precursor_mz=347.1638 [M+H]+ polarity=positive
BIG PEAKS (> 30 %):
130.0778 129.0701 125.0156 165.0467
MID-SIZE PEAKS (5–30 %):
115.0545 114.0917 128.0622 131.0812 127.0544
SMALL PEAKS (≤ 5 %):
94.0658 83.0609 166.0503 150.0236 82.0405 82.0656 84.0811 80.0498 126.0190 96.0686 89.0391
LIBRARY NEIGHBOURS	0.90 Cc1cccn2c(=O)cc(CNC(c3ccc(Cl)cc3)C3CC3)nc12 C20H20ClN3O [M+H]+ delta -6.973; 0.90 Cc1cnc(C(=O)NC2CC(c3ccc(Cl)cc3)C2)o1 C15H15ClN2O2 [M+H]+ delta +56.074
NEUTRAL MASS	346.1560
FORMULA	C18H23ClN4O
PRECURSOR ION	C18H24ClN4O+
FRAGMENTS	165.0467 C10H10Cl+, 130.0778 C10H10+, 129.0701 C10H9+, 125.0156 C7H6Cl+, 115.0545 C9H7+
SMILES	OC1CCN(Cc2cn(C3CCCc4ccc(Cl)cc43)nn2)CC1
INSTRUMENT	Bruker timsTOF Pro 2
COLLISION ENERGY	60 eV
CCS	189.7
